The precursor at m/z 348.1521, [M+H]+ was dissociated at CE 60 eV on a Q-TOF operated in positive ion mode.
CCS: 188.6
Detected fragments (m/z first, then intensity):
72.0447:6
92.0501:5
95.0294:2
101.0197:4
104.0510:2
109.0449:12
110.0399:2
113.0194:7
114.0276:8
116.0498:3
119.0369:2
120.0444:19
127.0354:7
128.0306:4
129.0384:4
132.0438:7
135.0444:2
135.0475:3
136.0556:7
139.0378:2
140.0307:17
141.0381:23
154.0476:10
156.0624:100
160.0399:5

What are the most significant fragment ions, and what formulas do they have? 156.0624 C8H8F2N+, 141.0381 C7H5F2N+, 120.0444 C7H6NO+. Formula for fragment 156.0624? C8H8F2N+. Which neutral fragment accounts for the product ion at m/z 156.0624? C10H12N2O2. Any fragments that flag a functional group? 109.0449 = fluorobenzyl. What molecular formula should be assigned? C18H19F2N3O2. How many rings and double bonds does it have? 10. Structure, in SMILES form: Fc1ccc(N(C)CC(=O)Nc2ccc(C(=O)N(C)C)cc2)cc1F.
